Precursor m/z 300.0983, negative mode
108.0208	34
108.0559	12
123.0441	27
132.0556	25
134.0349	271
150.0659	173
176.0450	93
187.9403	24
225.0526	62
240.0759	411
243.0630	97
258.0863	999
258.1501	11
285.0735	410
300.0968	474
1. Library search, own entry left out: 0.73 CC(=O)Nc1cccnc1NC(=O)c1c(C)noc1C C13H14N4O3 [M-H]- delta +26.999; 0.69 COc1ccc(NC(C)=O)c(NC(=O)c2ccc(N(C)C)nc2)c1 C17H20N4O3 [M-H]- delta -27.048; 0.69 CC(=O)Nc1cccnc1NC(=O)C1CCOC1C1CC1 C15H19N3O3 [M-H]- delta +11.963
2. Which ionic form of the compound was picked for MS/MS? [M-H]-
3. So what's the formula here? C15H15N3O4
4. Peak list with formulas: 285.0735 C14H11N3O4-, 258.0863 C13H12N3O3-, 240.0759 C13H10N3O2-
5. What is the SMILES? COc1ccc(Oc2ncccc2NC(C)=O)c(C(N)=O)c1
6. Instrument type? Orbitrap ID-X
7. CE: NCE 20%
